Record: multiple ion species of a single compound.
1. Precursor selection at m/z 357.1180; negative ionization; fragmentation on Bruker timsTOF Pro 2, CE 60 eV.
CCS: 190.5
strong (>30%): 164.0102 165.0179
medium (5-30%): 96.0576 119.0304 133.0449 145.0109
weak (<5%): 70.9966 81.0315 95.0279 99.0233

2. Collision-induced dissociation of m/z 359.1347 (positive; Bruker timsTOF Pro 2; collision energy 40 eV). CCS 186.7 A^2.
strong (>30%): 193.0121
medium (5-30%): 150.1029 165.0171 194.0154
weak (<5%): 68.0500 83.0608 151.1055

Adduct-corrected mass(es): 358.1253 from 357.1180 as [M-H]-, 358.1274 from 359.1347 as [M+H]+.
FORMULA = C18H19FN4OS
FRAGMENTS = from the [M+H]+ precursor, 193.0121 C10H6FOS+, 165.0171 C9H6FS+, 150.1029 C8H12N3+
NAME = N-{2-ethyl-5H,6H,7H,8H-[1,2,4]triazolo[1,5-a]pyridin-8-yl}-4-fluoro-3-methyl-1-benzothiophene-2-carboxamide
SMILES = O=C(NC1CCCn2nc(CC)nc21)c1sc2cccc(F)c2c1C
